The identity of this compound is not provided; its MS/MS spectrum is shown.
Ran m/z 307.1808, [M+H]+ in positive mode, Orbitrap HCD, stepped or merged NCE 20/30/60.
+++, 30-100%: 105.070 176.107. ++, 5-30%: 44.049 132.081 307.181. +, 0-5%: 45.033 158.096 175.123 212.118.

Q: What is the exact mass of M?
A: 306.1732
Q: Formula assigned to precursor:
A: C20H23N2O+
Q: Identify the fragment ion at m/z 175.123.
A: C11H15N2+
Q: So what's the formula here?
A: C20H22N2O
Q: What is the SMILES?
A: Cc1cccc(CC(=O)NCCn2c(C)cc3ccccc32)c1
